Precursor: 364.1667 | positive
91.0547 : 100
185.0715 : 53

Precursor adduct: [M+H]+. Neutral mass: 363.1583. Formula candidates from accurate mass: C13H25F4N3O2S (-2.6 ppm), C21H21N3O3 (+3.1 ppm), C15H29ClF3NOS (-4.5 ppm); 67 CHNOPSFCl formulas within 10 ppm. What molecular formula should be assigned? C21H21N3O3. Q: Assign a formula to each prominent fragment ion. 185.0715 C11H9N2O+; 91.0547 C7H7+. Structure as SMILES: COC(=O)C(Cc1ccccc1)NC(=O)c1cnn(Cc2ccccc2)c1. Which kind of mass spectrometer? Bruker timsTOF Pro 2. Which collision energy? 40 eV.
